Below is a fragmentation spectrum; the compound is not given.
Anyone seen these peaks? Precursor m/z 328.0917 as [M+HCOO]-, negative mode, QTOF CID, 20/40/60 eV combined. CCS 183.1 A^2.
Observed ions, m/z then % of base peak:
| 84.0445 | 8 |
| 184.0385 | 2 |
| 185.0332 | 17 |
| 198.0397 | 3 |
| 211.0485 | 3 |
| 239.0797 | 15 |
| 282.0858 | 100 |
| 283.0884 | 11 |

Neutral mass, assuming [M+HCOO]-: 328.0917 - 44.9982 = 283.0935 Da.
Accurate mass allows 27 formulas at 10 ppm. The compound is C13H12F3N3O (+0.9 ppm, 8 rings plus double bonds).
MS2 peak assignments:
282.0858 C13H11F3N3O-, loss of formic acid from the adduct (CH2O2)
239.0797 C12H10F3N2-, loss of C2H3NO3
211.0485 C10H6F3N2-, loss of C4H7NO3
185.0332 C8H4F3N2-, loss of C6H9NO3
84.0445 C4H6NO-, loss of C10H7F3N2O2
Fragment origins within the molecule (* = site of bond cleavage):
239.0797 *C1CCN(c2ccc(C#N)c(C(F)(F)F)c2)C1
185.0332 *N(*)c1ccc(C#N)c(C(F)(F)F)c1
Name: 1-[4-cyano-3-(trifluoromethyl)phenyl]pyrrolidine-3-carboxamide; Formula: C13H12F3N3O; SMILES: N#Cc1ccc(N2CCC(C(N)=O)C2)cc1C(F)(F)F
